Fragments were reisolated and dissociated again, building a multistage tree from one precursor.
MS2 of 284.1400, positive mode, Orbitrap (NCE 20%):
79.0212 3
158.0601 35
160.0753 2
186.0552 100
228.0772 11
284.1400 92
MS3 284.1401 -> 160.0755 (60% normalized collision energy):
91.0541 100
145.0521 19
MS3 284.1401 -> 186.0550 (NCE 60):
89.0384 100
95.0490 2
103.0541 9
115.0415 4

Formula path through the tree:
C16H18N3O2+ -(C6H8N2O)-> C10H10NO+
{"adduct": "[M+H]+", "formula": "C16H17N3O2", "smiles": "CC(C)Cc1noc(-c2cc3ccccc3c(=O)n2C)n1"}
